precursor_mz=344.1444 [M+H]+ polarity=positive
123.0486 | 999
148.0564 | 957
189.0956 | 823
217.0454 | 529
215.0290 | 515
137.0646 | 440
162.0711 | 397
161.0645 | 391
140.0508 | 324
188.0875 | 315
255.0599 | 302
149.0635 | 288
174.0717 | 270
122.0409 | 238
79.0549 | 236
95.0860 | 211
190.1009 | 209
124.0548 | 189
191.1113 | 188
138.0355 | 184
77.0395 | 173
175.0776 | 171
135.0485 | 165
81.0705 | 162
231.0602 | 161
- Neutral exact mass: 343.1366
- Molecular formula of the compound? C15H22FN3O3S
- What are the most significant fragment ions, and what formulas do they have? 217.0454 C8H10FN2O2S+; 215.0290 C8H8FN2O2S+; 188.0875 C12H11FN+; 162.0711 C10H9FN+; 148.0564 C9H7FN+
- Identify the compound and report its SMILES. CNS(=O)(=O)c1ccc(N2CCCC(CC(N)=O)CC2)c(F)c1
- MS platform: Bruker timsTOF Pro 2
- CE: 60 eV
- CCS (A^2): 181.1
